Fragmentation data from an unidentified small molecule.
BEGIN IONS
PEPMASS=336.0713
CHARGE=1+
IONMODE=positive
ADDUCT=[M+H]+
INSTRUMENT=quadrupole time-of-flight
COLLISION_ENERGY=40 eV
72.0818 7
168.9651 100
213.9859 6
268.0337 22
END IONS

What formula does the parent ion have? C15H19BrN3O+
Q: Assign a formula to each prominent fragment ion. 268.0337 C12H15BrNO+, 213.9859 C8H9BrNO+, 168.9651 C7H6Br+, 72.0818 C4H10N+
How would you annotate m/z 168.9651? C7H6Br+
Composition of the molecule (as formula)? C15H18BrN3O
Contained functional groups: amide, benzene ring, imidazole, aryl bromide
Elucidated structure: CC(CNC(=O)Cc1ccc(Br)cc1)Cn1ccnc1
